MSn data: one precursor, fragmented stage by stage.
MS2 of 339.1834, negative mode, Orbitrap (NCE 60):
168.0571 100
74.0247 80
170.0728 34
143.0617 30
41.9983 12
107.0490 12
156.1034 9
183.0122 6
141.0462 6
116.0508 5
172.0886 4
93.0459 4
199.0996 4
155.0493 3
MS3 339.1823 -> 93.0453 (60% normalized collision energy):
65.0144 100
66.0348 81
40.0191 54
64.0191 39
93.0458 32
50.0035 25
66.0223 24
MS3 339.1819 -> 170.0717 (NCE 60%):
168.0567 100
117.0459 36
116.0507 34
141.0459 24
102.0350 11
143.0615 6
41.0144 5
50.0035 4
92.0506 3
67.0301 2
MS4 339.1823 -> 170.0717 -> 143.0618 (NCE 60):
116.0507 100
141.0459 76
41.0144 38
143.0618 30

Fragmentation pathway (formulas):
C19H23N4O2- -(C14H18N2O2)-> C5H5N2-
C19H23N4O2- -(C9H15NO2)-> C10H8N3- -(CHN)-> C9H7N2-
adduct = [M-H]-
formula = C19H24N4O2
smiles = O=C(COC1CCCCC1)N1CCc2[nH]cnc2C1c1cccnc1
